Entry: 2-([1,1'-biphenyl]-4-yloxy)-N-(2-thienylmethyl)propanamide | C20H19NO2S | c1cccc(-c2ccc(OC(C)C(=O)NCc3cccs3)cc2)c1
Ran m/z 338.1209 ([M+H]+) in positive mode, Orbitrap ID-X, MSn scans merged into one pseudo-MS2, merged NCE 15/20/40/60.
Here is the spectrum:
44.9793 109
53.0385 215
56.0492 287 C3H6N+
97.0104 999 C5H5S+
152.0619 536 C12H8+
153.0697 226 C12H9+
154.0775 57 C12H10+
169.1012 189 C13H13+
179.0855 85 C14H11+
197.0960 458 C14H13O+
226.1231 115 C15H16NO+
254.1179 136 C16H16NO2+
